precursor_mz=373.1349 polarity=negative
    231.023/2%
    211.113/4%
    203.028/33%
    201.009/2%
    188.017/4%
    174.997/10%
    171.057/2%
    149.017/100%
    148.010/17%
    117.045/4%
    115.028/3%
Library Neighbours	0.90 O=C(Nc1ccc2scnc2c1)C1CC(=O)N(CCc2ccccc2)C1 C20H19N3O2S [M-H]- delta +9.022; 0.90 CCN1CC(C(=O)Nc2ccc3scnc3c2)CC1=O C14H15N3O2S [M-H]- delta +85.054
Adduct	[M-H]-
Candidate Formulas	C18H22N4O3S (+2.4 ppm), C10H27ClN8OS2 (-4.3 ppm), C10H21ClF2N8O3 (+7.6 ppm); 102 CHNOPSFCl formulas within 10 ppm
Formula	C18H22N4O3S
Fragments	203.028 C10H7N2OS-; 188.017 C10H6NOS-; 174.997 C8H3N2OS-; 149.017 C7H5N2S-
Smiles	O=C(Nc1ccc2scnc2c1)C1CC(=O)N(CCN2CCOCC2)C1
Instrument	Bruker timsTOF Pro 2
Collision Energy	60 eV
Ccs	192.8
